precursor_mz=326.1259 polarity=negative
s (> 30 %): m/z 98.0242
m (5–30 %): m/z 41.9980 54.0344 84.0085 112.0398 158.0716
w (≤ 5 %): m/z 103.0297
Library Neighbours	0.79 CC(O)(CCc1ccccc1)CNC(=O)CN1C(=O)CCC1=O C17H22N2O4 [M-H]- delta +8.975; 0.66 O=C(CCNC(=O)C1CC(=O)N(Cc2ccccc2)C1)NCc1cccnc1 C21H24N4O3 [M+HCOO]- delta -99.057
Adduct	[M-H]-
Formula	C16H17N5O3
Diagnostic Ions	41.9980 = cyanate
Groups	amide; imide; pyridine; pyrazole
Smiles	Cn1nc(-c2cccnc2)cc1CNC(=O)CN1C(=O)CCC1=O
Instrument	Orbitrap ID-X
Collision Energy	NCE 60%
